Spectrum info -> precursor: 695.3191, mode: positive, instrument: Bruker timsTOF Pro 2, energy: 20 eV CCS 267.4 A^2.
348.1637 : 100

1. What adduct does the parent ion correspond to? [2M+H]+
2. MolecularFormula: C19H25NO3S
3. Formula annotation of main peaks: 348.1637 C19H26NO3S+
4. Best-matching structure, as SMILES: O=C(NCC1(C2CC2)CC1)c1ccc(S(=O)(=O)C2CCCC2)cc1
5. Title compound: N-({[1,1'-bi(cyclopropane)]-1-yl}methyl)-4-(cyclopentanesulfonyl)benzamide
